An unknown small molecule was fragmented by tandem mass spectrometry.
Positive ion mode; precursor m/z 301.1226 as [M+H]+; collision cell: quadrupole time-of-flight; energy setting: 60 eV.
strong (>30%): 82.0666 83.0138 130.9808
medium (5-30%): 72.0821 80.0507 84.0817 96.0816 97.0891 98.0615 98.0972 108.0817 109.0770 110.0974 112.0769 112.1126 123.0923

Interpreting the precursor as [M+H]+ gives M = 301.1226 - 1.0073, i.e. 300.1153 Da.
Only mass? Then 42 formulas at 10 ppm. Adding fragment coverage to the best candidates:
C12H18FN4O2P +0.6 ppm, 100%
C13H20N2O4S +3.2 ppm, 100%
C8H18F2N6O2S -8.9 ppm, 100%
Tied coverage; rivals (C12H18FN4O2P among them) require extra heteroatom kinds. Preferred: C13H20N2O4S, +3.2 ppm, RDBE 5.
How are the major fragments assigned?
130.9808 C4H3O3S+, loss of C9H18N2O
112.0769 C6H10NO+, loss of C7H11NO3S
110.0974 C7H12N+, loss of C6H9NO4S
96.0816 C6H10N+, loss of C7H11NO4S
82.0666 C5H8N+, loss of C8H13NO4S
80.0507 C5H6N+, loss of C8H15NO4S
72.0821 C4H10N+, loss of C9H11NO4S
Annotated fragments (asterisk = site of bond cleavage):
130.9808 *S(=O)(=O)c1ccco1
110.0974 *C1CCN(CC)CC1*
Compound: C12CN(CC)CCC1OCCN2S(=O)(=O)c1ccco1; Formula: C13H20N2O4S
